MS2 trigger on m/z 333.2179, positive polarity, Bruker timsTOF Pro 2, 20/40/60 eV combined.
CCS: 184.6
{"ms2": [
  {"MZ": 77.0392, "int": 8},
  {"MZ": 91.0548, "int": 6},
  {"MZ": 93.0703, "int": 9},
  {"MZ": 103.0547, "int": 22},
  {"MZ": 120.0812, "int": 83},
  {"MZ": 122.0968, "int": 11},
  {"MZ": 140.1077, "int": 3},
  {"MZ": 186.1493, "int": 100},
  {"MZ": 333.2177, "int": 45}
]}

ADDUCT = [M+H]+
FORMULA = C19H28N2O3
SMILES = CCOC1CC(O)C12CCN(C(=O)C(N)Cc1ccccc1)CC2
